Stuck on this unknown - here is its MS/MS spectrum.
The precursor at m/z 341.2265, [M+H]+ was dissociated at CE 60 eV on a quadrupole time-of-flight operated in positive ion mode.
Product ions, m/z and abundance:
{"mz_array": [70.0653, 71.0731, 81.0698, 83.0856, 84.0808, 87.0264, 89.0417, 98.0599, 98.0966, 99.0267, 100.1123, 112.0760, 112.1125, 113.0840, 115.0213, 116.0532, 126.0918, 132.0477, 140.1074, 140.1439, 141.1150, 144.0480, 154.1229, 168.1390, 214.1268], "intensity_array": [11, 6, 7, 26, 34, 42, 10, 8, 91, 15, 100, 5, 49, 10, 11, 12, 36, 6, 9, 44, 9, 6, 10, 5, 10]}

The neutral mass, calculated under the [M+H]+ assumption, is 341.2265 - 1.0073 = 340.2192 Da.
Neutral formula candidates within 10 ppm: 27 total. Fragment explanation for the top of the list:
C18H32N2O2S +2.3 ppm, 97%
C11H29FN8OS +6.8 ppm, 97%
C15H28N6O3 -9.0 ppm, 80%
Candidate C18H32N2O2S preferred (+2.3 ppm, RDBE 4); candidates such as C11H29FN8OS achieve the same coverage only with more heteroatom kinds.
Fragment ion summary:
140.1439 C9H18N+, loss of C9H15NO2S
112.1125 C7H14N+, loss of C11H19NO2S
100.1123 C6H14N+, loss of C12H19NO2S
98.0966 C6H12N+, loss of C12H21NO2S
87.0264 C4H7S+, loss of C14H26N2O2
Structural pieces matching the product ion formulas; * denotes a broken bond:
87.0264 *CSC(*)(C)C
Output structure C1(C)CCN(C(=O)C(C)(C)SCC(=O)N2CCC(C)C2C)C1C, formula C18H32N2O2S.
